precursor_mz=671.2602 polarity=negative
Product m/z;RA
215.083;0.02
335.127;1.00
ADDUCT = [2M-H]-
FORMULA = C17H16N6O2
FRAGMENTS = 335.127 C17H15N6O2-
SMILES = n1n[nH]c2ncc(C(=O)Nc3cc(C(=O)NC4CC4)ccc3C)cc12
NAME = N-[5-(cyclopropylcarbamoyl)-2-methylphenyl]-3H-[1,2,3]triazolo[4,5-b]pyridine-6-carboxamide
INSTRUMENT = Bruker timsTOF Pro 2
COLLISION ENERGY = 20/40/60 eV combined
CCS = 256.4
